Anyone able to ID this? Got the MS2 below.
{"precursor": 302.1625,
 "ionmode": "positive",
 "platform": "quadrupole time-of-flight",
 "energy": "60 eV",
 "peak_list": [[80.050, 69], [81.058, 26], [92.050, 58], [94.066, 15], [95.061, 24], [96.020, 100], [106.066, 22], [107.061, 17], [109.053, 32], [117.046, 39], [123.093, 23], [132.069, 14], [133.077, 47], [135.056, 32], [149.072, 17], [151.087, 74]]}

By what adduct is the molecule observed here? [M+H]+
What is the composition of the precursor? C15H20N5O2+
What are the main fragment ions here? 151.087 C8H11N2O+, 96.020 C3H2N3O+, 80.050 C5H6N+
Interpret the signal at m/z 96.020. C3H2N3O+
What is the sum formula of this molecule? C15H19N5O2
Unsaturation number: 9
What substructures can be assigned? amide; pyridine
What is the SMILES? N1(C(=O)c2cn(C(C)(C)C)nn2)CCOc2nc(C)ccc21
Name: 1-tert-butyl-4-{6-methyl-1H,2H,3H-pyrido[2,3-b][1,4]oxazine-1-carbonyl}-1H-1,2,3-triazole
